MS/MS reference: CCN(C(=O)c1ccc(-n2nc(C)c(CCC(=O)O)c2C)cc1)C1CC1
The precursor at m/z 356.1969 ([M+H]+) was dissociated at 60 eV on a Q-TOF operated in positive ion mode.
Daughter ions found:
++ (5–30 %) at m/z 115.0555	142.0659	143.0735	144.0813	169.0790	170.0831	182.0890	183.0929	240.1138	244.1213	252.1141.
+++ (> 30 %) at m/z 184.1002.
